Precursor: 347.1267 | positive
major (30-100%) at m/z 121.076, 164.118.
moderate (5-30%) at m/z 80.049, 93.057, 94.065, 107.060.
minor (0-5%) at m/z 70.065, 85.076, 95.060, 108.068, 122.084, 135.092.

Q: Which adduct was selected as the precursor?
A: [M+H]+
Q: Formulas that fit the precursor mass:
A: C12H24FO8P (+0.4 ppm), C17H19ClN4O2 (-0.7 ppm), C12H16F2N6O4 (-2.0 ppm), C14H19F5O4 (-2.7 ppm); 41 CHNOPSFCl formulas within 5 ppm
Q: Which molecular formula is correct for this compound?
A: C17H19ClN4O2
Q: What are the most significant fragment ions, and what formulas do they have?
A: 164.118 C9H14N3+; 121.076 C7H9N2+; 107.060 C6H7N2+; 95.060 C5H7N2+; 94.065 C6H8N+; 93.057 C6H7N+; 80.049 C5H6N+
Q: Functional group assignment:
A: methoxy, urea, benzene ring, pyridine, piperazine, aryl chloride
Q: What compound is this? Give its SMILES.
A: COc1cc(NC(=O)N2CCN(c3ccncc3)CC2)ccc1Cl
Q: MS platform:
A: Orbitrap ID-X
Q: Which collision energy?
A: NCE 60
